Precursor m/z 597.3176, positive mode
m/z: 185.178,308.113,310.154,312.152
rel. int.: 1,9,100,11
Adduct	[2M+Na]+
Formula	C16H21N3O2
Fragments	310.154 C16H21N3NaO2+
Rdbe	8
Instrument	Bruker timsTOF Pro 2
Collision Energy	20 eV
Ccs	236.4
